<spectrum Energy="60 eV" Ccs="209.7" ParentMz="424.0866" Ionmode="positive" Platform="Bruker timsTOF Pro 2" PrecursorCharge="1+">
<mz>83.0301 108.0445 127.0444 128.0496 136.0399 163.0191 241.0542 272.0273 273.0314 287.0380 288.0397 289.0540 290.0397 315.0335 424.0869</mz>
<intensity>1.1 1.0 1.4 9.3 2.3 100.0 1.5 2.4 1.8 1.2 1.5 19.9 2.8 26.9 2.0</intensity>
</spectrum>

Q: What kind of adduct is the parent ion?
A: [M+H]+
Q: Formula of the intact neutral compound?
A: C22H15ClFN3O3
Q: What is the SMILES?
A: Cc1cc(=O)[nH]cc1C(=O)Nc1ccc(Oc2ccnc3cc(Cl)ccc23)c(F)c1
